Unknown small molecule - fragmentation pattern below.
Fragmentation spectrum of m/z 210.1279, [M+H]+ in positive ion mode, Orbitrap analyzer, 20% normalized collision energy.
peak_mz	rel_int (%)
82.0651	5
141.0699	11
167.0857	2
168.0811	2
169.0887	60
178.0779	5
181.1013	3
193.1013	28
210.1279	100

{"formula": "C15H15N", "smiles": "c1ccc2cc(C34CNCC3C4)ccc2c1", "name": "Centanafadine"}
